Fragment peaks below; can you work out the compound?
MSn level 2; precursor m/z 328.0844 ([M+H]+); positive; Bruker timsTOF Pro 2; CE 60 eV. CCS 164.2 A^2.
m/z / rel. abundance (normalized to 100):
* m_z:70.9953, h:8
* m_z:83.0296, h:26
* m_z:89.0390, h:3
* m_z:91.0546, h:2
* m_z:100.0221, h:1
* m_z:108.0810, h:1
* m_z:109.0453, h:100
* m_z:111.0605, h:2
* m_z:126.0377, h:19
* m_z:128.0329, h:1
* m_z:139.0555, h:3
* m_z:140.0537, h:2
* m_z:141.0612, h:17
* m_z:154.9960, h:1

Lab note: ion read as [M+H]+, so M = 328.0844 - 1.0073 = 327.0771 Da.
70 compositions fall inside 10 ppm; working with C15H18FNO2S2 (+2.5 ppm; RDBE 7).
Subformula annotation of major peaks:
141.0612 C7H11NS+, loss of C8H8FO2S
126.0377 C6H8NS+, loss of C9H11FO2S
109.0453 C7H6F+, loss of C8H13NO2S2; fluorobenzyl
89.0390 C7H5+, loss of C8H14FNO2S2
83.0296 C5H4F+, loss of C10H15NO2S2
Structural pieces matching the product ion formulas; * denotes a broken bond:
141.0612 *Cc1csc(C(C)C)n1
126.0377 *c1csc(C(C)C)n1
109.0453 *Cc1cc(F)ccc1*
The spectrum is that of 4-{[(5-fluoro-2-methoxyphenyl)methanesulfinyl]methyl}-2-(propan-2-yl)-1,3-thiazole, C15H18FNO2S2, SMILES COc1ccc(F)cc1CS(=O)Cc1csc(C(C)C)n1.
